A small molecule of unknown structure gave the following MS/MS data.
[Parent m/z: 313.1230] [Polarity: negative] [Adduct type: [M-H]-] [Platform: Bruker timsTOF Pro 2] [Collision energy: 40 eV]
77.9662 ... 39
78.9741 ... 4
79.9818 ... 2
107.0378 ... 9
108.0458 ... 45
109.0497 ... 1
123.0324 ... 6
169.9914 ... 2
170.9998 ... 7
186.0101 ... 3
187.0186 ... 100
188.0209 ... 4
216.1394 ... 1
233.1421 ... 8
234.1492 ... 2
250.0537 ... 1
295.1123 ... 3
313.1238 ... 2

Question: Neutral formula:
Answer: C14H22N2O4S
Question: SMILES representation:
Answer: O=S(N)(=O)c1ccc(O)c(NC(=O)C(CCC)CCC)c1
